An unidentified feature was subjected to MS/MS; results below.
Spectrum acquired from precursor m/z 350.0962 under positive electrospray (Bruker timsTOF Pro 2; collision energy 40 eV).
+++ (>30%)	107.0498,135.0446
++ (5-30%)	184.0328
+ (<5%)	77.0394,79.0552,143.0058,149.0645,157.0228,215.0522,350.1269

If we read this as [M+H]+, the neutral should be 350.0962 - 1.0073 = 349.0889 Da.
The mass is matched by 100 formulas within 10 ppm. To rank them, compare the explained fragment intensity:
C13H14F3N3O5 +1.1 ppm, 100%
C11H11N9O5 +1.7 ppm, 100%
C18H17ClFNO3 +2.4 ppm, 100%
C11H19N5O4S2 +3.1 ppm, 100%
C10H16ClN7O5 -3.5 ppm, 100%
Both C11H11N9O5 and C18H17ClFNO3 rationalize the MS/MS pattern to the same extent, and the correct formula is C18H17ClFNO3 (+2.4 ppm, RDBE 10).
Explaining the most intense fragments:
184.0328 C9H8ClFN+, loss of C9H10O3
135.0446 C8H7O2+, loss of C10H11ClFNO
Each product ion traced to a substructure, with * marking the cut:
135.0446 *Cc1ccc(C(=O)O)cc1
Confirmed: O=C(O)c1ccc(CN2CCOC(c3ccc(F)c(Cl)c3)C2)cc1 (C18H17ClFNO3).
Stereochemistry: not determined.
